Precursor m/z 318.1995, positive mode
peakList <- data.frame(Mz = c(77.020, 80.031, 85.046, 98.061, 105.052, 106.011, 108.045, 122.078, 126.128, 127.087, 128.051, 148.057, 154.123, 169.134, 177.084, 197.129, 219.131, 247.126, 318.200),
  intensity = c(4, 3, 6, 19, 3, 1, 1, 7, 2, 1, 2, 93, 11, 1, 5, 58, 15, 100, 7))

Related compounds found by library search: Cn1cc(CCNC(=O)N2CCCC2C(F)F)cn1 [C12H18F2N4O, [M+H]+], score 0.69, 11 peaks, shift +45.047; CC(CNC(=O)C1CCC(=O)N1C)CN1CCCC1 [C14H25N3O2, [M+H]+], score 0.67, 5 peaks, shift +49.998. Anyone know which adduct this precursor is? [M+H]+. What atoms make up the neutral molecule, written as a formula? C15H25F2N3O2. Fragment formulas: 247.126 C11H17F2N2O2+, 197.129 C10H17N2O2+, 148.057 C6H8F2NO+. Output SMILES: CC(C)(CNC(=O)N1CCCC1C(F)F)C(=O)N1CCCC1. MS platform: Bruker timsTOF Pro 2. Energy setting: stepped 20/40/60 eV. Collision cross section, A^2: 172.8.
